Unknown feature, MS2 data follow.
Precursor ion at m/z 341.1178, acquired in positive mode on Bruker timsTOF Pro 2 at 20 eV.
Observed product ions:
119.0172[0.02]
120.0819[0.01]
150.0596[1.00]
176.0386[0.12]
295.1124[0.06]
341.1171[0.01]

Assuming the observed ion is [M+H]+, M is 341.1178 - 1.0073 = 340.1105 Da.
Q: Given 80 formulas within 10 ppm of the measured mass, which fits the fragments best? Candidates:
C12H21FN2O6S +0.3 ppm, 100%
C13H14F2N6O3 +2.9 ppm, 100%
C15H20N2O5S +3.6 ppm, 100%
C11H11F3N10 -4.4 ppm, 100%
Both C15H20N2O5S and C11H11F3N10 account for the product ions equally. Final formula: C15H20N2O5S (+3.6 ppm, RDBE 7).
What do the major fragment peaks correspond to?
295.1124 C14H19N2O3S+, loss of formic acid (or H2O + CO) (CH2O2)
176.0386 C6H10NO3S+, loss of C9H11NO2
150.0596 C5H12NO2S+, loss of C10H9NO3
Q: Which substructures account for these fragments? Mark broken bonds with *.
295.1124 *C(Cc1ccccc1)NC(=O)N(C)C1CCS(=O)(=O)C1
176.0386 *C(=O)N(C)C1CCS(=O)(=O)C1
150.0596 *N(C)C1CCS(=O)(=O)C1
The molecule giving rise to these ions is CN(C(=O)NC(Cc1ccccc1)C(=O)O)C1CCS(=O)(=O)C1 (C15H20N2O5S).
